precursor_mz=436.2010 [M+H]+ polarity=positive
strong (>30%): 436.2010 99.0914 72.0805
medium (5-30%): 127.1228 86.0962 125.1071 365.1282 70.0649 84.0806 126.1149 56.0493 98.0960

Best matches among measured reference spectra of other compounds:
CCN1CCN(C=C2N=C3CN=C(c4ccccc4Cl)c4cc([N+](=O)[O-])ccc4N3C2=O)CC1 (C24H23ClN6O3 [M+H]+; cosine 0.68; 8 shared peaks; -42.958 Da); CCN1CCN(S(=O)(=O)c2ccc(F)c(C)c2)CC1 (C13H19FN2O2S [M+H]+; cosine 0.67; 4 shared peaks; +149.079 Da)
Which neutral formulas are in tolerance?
C20H29N5O4S (-0.7 ppm), C14H30N9O3PS (+1.7 ppm), C21H30N3O5P (+3.3 ppm), C20H32ClF2N3OS (+3.3 ppm); 77 CHNOPSFCl formulas within 5 ppm
What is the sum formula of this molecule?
C20H29N5O4S
Annotated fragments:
365.1282 C16H21N4O4S+, 127.1228 C7H15N2+, 125.1071 C7H13N2+, 99.0914 C5H11N2+, 86.0962 C5H12N+, 84.0806 C5H10N+, 72.0805 C4H10N+, 70.0649 C4H8N+
Which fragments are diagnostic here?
70.0649 = pyrrolinium (proline/pyrrolidine immonium)
Identify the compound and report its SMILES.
CCCN1CCN(S(=O)(=O)c2cc(-c3[nH]ncc3C(=O)N3CCCC3)oc2C)CC1
Proper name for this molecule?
1-({2-METHYL-5-[4-(PYRROLIDINE-1-CARBONYL)-1H-PYRAZOL-5-YL]FURAN-3-YL}SULFONYL)-4-PROPYLPIPERAZINE
Instrument:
Orbitrap ID-X
Energy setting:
NCE 20/45/60 merged
